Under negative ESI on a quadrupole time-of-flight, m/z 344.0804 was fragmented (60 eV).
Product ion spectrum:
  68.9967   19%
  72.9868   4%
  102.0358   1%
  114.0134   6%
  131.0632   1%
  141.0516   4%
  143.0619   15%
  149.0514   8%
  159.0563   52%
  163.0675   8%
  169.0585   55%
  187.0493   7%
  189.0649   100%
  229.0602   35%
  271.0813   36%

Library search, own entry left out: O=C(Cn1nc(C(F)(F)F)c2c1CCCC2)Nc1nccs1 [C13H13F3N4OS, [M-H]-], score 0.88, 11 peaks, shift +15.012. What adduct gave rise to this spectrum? [M-H]-. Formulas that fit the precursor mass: C8H18ClFN7O3P (-1.3 ppm), C13H14F3N5OS (+1.6 ppm), C12H22Cl2FN3OS (+9.3 ppm); 82 CHNOPSFCl formulas within 10 ppm. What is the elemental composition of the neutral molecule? C13H14F3N5OS. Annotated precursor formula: C13H13F3N5OS-. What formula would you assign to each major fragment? 229.0602 C10H8F3N2O-; 189.0649 C8H8F3N2-; 169.0585 C8H7F2N2-; 159.0563 C9H7N2O-; 68.9967 CF3-. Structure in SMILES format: Cc1nnc(NC(=O)Cn2nc(C(F)(F)F)c3c2CCCC3)s1. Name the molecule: N-(5-methyl-1,3,4-thiadiazol-2-yl)-2-[3-(trifluoromethyl)-4,5,6,7-tetrahydro-1H-indazol-1-yl]acetamide.
